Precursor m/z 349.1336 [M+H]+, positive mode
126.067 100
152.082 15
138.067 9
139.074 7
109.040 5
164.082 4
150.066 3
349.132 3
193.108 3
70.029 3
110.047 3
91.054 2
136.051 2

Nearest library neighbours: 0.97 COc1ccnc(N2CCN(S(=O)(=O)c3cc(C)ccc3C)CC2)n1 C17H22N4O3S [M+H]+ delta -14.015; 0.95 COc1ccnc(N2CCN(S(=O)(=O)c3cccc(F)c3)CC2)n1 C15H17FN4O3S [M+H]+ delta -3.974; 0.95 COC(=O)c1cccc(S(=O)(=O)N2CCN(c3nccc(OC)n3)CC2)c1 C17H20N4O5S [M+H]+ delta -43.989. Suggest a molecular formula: C16H20N4O3S. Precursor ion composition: C16H21N4O3S+. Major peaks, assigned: 164.082 C8H10N3O+; 152.082 C7H10N3O+; 150.066 C7H8N3O+; 138.067 C6H8N3O+; 126.067 C5H8N3O+; 109.040 C5H5N2O+. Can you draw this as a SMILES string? COc1ccnc(N2CCN(S(=O)(=O)c3cccc(C)c3)CC2)n1. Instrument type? Bruker timsTOF Pro 2. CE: 40 eV. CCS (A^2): 178.7.
